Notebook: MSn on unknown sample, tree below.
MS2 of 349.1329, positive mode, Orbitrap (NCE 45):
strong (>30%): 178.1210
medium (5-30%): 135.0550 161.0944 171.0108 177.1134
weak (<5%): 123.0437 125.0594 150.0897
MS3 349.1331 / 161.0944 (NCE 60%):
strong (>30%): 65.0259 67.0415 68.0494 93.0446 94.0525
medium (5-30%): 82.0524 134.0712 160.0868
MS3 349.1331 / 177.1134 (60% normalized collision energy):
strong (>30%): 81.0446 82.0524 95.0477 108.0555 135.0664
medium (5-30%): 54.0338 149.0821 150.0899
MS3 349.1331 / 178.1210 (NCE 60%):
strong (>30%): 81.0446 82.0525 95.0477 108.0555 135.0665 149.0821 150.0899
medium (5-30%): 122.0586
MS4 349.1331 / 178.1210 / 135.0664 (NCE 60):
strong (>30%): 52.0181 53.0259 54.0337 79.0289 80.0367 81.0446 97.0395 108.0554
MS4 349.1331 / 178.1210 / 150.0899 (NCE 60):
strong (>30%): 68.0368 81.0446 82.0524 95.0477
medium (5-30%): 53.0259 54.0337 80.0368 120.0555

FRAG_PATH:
C16H21N4O3S+, minus C7H10NO3S gives C9H11N3+
C16H21N4O3S+, minus C7H8O3S gives C9H13N4+
C16H21N4O3S+, minus C7H7O3S gives C9H14N4+, minus C3H7 gives C6H7N4+
C16H21N4O3S+, minus C7H7O3S gives C9H14N4+, minus C2H4 gives C7H10N4+
What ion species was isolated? [M+H]+
Which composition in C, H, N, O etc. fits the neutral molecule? C16H20N4O3S
Which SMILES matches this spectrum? O=S(=O)(NCc1ccnc(N2CCCC2)n1)c1ccc(OC)cc1
